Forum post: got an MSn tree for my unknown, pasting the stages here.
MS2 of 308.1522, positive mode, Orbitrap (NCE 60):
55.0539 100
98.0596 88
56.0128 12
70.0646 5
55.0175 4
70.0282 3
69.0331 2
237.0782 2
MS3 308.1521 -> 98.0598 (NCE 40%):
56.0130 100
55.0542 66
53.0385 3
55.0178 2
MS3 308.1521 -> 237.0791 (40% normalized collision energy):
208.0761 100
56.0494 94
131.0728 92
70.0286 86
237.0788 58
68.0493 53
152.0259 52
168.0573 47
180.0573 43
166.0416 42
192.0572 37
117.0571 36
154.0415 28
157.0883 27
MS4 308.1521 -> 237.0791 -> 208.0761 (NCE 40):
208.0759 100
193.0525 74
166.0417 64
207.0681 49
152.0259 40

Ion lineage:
C16H23ClN3O+ -(C11H15ClN2)-> C5H8NO+
C16H23ClN3O+ -(C4H9N)-> C12H14ClN2O+ -(CHO)-> C11H13ClN2+
Question: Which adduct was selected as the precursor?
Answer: [M+H]+
Question: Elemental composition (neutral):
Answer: C16H22ClN3O
Question: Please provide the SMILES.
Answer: Cc1ccc(Cl)cc1N1CCN(C(=O)N2CCCC2)CC1
